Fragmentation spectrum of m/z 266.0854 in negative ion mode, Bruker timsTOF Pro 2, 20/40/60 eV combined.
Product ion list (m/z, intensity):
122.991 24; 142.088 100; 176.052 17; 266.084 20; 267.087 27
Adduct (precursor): [M-H]-. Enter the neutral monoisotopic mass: 267.0929. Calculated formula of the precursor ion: C13H16NO3S-. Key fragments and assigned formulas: 142.088 C7H12NO2-, 122.991 C6H3OS-. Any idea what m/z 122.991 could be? C6H3OS-. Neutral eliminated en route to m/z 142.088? C6H4OS. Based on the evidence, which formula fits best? C13H17NO3S. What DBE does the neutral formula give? 6. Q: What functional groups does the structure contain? carboxylic acid, amide, piperidine, thiophene. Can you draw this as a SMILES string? O=C(O)CC1CCN(C(=O)Cc2ccsc2)CC1.
